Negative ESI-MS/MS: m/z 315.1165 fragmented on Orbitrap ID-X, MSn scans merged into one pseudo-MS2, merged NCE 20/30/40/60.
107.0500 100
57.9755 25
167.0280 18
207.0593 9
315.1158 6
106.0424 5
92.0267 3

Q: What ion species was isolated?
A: [M-H]-
Q: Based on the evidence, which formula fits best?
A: C17H20N2O2S
Q: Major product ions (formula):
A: 207.0593 C10H11N2OS-; 167.0280 C7H7N2OS-; 107.0500 C7H7O-; 106.0424 C7H6O-
Q: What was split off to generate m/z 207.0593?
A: C7H8O
Q: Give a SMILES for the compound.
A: Cc1ccc(OCCCSc2nc(=O)c3c([nH]2)CCC3)cc1
